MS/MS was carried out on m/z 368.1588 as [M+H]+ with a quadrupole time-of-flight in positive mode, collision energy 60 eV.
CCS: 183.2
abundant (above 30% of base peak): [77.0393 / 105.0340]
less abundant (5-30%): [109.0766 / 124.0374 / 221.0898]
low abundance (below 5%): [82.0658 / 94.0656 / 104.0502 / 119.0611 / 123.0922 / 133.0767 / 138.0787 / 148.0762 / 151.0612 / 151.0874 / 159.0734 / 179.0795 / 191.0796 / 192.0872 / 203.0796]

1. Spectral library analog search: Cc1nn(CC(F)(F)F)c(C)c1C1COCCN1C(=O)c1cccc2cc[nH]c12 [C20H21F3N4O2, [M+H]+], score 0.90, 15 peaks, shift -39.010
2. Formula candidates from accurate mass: C19H24F2NO2P (+0.7 ppm), C18H20F3N3O2 (+2.1 ppm), C13H26F4NO4P (-5.5 ppm), C11H25F4N5S2 (+7.6 ppm); 77 CHNOPSFCl formulas within 10 ppm
3. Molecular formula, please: C18H20F3N3O2
4. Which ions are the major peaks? 221.0898 C9H12F3N2O+; 179.0795 C7H10F3N2+; 148.0762 C9H10NO+; 105.0340 C7H5O+
5. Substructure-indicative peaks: 105.0340 = benzoyl
6. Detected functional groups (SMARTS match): amide, benzene ring, morpholine, pyrazole, trifluoromethyl
7. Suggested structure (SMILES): Cc1nn(CC(F)(F)F)c(C)c1C1COCCN1C(=O)c1ccccc1
8. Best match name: 4-benzoyl-3-[3,5-dimethyl-1-(2,2,2-trifluoroethyl)-1H-pyrazol-4-yl]morpholine
